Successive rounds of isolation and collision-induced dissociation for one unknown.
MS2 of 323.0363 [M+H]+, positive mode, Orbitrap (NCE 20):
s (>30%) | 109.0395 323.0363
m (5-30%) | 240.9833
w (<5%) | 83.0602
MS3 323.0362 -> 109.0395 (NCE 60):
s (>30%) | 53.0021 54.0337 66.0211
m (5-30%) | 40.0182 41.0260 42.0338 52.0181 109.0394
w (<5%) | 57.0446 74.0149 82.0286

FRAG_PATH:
C13H12ClN4O2S+ -(C8H7ClN2OS)-> C5H5N2O+
Question: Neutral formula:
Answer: C13H11ClN4O2S
Question: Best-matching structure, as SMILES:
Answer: COc1ccc(Cl)c2sc(NC(=O)c3ccnn3C)nc12
